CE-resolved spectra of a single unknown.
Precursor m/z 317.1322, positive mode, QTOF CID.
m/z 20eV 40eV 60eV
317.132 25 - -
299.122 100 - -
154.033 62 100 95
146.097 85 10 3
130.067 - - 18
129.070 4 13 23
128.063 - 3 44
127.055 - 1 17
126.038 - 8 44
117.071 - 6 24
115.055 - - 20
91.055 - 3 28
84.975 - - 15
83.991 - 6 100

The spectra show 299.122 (C17H19N2OS+) as the strongest signal at low energy, with 83.991 (C3H2NS+) taking its place at high energy.
ADDUCT: [M+H]+
FRAGMENTS: 299.122 C17H19N2OS+, 154.033 C7H8NOS+, 146.097 C10H12N+, 129.070 C10H9+, 128.063 C10H8+, 127.055 C10H7+, 126.038 C6H8NS+, 117.071 C9H9+
FORMULA: C17H20N2O2S
SMILES: CC(C)c1nc(C(=O)N2CCc3ccccc3C2CO)cs1
